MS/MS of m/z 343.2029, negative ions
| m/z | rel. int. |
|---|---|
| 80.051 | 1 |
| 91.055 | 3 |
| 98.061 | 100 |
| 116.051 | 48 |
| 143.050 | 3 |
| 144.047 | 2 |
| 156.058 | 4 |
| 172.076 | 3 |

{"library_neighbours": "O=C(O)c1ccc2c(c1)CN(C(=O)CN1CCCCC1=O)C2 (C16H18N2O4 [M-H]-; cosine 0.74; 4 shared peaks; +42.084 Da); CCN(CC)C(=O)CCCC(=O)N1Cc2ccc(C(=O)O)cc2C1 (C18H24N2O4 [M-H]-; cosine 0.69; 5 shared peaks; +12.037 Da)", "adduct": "[M-H]-", "formula": "C20H28N2O3", "precursor_ion": "C20H27N2O3-", "fragments": "116.051 C8H6N-, 98.061 C5H8NO-, 91.055 C7H7-", "rdbe": "8", "groups": "carboxylic acid; amide; tertiary amine; benzene ring; piperidine", "smiles": "CC1CCCCN1Cc1ccccc1CNC(=O)C1(C(=O)O)CCC1", "instrument": "Bruker timsTOF Pro 2", "collision_energy": "60 eV", "ccs": "189.4"}
